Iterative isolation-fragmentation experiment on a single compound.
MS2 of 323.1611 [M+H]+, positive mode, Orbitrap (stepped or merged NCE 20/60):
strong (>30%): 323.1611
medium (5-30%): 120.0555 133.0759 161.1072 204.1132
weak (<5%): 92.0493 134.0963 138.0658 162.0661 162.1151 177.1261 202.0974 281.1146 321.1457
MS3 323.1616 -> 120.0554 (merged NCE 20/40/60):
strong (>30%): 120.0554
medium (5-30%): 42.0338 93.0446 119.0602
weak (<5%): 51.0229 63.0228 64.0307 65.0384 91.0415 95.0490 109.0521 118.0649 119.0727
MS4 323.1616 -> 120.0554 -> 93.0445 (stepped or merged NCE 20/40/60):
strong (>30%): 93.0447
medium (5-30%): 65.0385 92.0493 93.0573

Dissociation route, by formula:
C17H19N6O+ -(C11H13N3O)-> C6H6N3+ -(CHN)-> C5H5N2+
1. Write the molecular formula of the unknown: C17H18N6O
2. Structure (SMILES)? O=C(NCc1ccnc(N2CCCC2)c1)c1ccc2nccn2n1
